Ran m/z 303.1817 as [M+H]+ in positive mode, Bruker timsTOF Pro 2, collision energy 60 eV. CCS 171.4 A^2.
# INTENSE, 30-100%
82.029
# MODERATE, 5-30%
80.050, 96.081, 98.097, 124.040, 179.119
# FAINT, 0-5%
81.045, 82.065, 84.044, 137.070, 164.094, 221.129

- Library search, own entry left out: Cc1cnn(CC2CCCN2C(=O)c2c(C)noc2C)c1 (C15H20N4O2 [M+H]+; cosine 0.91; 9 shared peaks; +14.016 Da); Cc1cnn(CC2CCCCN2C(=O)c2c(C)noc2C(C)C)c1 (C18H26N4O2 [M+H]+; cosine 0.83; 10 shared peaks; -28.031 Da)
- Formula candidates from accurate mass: C8H24ClFN8O (-0.5 ppm), C16H22N4O2 (+0.5 ppm), C16H30OS2 (+2.0 ppm), C13H23FN4O3 (-3.3 ppm), C15H26O6 (+4.9 ppm); 17 CHNOPSFCl formulas within 10 ppm
- Determine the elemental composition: C16H22N4O2
- Annotated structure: Cc1cnn(CC2CCCCN2C(=O)c2c(C)noc2C)c1
